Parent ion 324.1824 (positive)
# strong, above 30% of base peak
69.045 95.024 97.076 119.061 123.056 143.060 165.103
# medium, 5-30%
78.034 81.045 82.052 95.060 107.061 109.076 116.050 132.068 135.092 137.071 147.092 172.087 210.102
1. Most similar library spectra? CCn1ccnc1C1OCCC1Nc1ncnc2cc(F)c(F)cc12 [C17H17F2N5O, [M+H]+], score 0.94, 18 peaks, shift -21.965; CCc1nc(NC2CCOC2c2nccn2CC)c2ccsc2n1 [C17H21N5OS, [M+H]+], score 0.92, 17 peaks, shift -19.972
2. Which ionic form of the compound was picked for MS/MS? [M+H]+
3. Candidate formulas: C18H21N5O (+1.6 ppm), C14H29NO5S (-4.7 ppm), C13H21F4N5 (+5.6 ppm), C14H27ClFN3O2 (-7.6 ppm), C15H25N5OS (-8.8 ppm); 23 CHNOPSFCl formulas within 10 ppm
4. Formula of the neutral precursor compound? C18H21N5O
5. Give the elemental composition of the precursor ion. C18H22N5O+
6. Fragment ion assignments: 123.056 C6H7N2O+, 119.061 C7H7N2+, 97.076 C5H9N2+, 95.024 C4H3N2O+, 69.045 C3H5N2+
7. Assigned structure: CCn1ccnc1C1OCCC1Nc1ncnc2c(C)cccc12
8. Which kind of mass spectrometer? Bruker timsTOF Pro 2
9. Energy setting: 60 eV
10. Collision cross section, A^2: 177.7
